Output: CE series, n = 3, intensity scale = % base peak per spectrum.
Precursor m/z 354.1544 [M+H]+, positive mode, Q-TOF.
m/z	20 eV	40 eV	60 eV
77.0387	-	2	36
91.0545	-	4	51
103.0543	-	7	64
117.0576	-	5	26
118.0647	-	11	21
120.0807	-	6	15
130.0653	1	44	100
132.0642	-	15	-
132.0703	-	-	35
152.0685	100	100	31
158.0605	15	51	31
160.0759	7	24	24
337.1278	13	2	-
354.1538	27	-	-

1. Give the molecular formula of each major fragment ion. 337.1278 C16H16F3N4O+; 152.0685 C6H9F3N+; 91.0545 C7H7+; 77.0387 C6H5+
2. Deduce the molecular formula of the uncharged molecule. C16H18F3N5O
3. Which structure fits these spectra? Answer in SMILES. Cc1cccc(-n2cc(C(=O)N3CC(N)CCC3C(F)(F)F)nn2)c1
